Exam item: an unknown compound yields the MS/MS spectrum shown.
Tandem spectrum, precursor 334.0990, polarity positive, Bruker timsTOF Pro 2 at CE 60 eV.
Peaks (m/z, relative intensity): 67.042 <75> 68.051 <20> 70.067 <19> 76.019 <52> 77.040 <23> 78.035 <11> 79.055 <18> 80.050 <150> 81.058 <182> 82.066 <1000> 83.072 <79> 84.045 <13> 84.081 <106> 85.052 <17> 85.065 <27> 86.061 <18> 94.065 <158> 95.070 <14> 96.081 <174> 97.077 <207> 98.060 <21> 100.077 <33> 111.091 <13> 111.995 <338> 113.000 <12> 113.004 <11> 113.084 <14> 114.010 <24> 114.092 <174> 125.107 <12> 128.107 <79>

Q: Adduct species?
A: [M+H]+
Q: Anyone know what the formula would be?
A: C13H20ClN3O3S
Q: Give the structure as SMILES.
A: COC1CC(CN(C)S(=O)(=O)c2cncc(Cl)c2)N(C)C1
